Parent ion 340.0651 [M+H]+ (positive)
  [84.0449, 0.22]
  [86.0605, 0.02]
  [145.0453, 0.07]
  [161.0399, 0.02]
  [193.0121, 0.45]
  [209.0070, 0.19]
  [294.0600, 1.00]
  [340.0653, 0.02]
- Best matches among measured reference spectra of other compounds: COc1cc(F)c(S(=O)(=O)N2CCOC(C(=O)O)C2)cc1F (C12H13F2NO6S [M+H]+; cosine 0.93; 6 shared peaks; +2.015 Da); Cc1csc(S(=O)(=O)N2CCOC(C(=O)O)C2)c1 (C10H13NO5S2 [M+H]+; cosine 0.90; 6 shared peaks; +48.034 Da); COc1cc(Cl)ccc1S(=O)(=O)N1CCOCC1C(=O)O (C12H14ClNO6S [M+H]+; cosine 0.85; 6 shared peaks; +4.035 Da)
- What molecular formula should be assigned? C15H14FNO5S
- What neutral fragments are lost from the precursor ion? CH2O2 (formic acid (or H2O + CO)) to 294.0600
- Proposed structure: c1ccc2ccc(S(=O)(=O)N3CCOC(C(=O)O)C3)c(F)c2c1
- What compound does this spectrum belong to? 4-[(1-fluoronaphthalen-2-yl)sulfonyl]morpholine-2-carboxylic acid
- MS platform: Bruker timsTOF Pro 2
- Collision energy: 20 eV
- Collision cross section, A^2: 167.6
